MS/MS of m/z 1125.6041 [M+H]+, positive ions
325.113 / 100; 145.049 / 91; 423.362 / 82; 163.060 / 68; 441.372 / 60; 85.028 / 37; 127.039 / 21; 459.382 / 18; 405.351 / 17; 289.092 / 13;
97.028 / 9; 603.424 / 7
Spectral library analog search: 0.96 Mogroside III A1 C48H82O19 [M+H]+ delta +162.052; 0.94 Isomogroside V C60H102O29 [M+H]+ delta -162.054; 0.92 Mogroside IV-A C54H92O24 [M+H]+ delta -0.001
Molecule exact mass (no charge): 1124.5979
State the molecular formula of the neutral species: C54H92O24
Precursor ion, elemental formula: C54H93O24+
Top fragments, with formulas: 603.424 C36H59O7+, 163.060 C6H11O5+, 145.049 C6H9O4+, 127.039 C6H7O3+, 97.028 C5H5O2+, 85.028 C4H5O2+
Which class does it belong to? Steroids and steroid derivatives
NP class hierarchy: Terpenoids > Triterpenoids
Substructure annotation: alcohol; glycoside; steroid-type tetracycle
Proposed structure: CC(CCC(OC1OC(COC2OC(CO)C(O)C(O)C2O)C(O)C(O)C1OC1OC(CO)C(O)C(O)C1O)C(C)(C)O)C1CCC2(C)C3CC=C4C(CCC(OC5OC(CO)C(O)C(O)C5O)C4(C)C)C3(C)C(O)CC12C
Give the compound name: Siamenoside I
Genus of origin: Siraitia
Instrument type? Orbitrap ID-X
Energy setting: NCE 20
